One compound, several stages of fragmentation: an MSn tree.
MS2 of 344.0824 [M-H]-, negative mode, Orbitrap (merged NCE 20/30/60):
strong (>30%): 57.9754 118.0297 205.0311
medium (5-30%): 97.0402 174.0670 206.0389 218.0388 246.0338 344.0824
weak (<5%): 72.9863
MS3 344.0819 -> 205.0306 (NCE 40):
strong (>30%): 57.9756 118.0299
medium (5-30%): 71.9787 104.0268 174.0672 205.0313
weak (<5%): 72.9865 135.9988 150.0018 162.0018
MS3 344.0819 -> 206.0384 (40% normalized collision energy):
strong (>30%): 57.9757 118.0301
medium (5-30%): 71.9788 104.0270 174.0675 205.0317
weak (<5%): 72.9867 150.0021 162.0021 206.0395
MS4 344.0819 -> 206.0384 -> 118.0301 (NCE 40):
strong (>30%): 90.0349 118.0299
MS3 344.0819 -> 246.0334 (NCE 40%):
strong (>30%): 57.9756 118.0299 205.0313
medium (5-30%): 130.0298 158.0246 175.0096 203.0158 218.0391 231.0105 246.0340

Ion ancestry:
C15H14N5O3S- -(C6H6N2O2)-> C9H8N3OS-
C15H14N5O3S- -(C4H6N2O)-> C11H8N3O2S-
Question: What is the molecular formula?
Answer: C15H15N5O3S
Question: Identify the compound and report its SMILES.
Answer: Cc1cc(NC(=O)CSc2nnc(-c3ccc(O)cc3)n2C)no1
